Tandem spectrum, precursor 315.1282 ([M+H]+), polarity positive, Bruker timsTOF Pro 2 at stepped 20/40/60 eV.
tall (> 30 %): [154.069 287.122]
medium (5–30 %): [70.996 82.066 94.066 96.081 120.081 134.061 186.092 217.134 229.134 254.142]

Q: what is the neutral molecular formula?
C16H18N4OS
Key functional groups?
tertiary amine; benzene ring; piperidine
SMILES:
o1c(C2CCN(Cc3cnns3)CC2)nc2cccc(C)c12
